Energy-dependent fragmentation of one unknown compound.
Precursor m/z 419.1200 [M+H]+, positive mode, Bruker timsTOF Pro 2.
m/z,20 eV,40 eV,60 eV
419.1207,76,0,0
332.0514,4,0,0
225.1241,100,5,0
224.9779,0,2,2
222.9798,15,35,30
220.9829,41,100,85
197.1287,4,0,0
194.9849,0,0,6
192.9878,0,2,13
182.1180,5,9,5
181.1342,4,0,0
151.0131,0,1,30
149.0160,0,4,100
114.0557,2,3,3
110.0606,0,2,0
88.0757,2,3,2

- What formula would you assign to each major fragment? 225.1241 C11H17N2O3+; 220.9829 C11H6ClOS+; 192.9878 C10H6ClS+
- What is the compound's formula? C21H23ClN2O3S
- Give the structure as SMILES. O=C(c1ccc(-c2ccc(Cl)cc2)s1)N1CCCC(C(=O)N2CCOCC2)C1
